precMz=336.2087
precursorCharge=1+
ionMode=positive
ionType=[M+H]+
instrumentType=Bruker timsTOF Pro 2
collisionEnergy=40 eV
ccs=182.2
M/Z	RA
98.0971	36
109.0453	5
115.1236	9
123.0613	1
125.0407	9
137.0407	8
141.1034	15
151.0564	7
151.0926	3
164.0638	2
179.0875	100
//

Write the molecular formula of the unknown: C18H26FN3O2. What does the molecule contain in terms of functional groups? tertiary amine; urea; benzene ring; pyrrolidine; aryl fluoride. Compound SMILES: c1(F)ccc2c(c1)OC(C)(C)CC2NC(=O)NCC1CCCN1C.
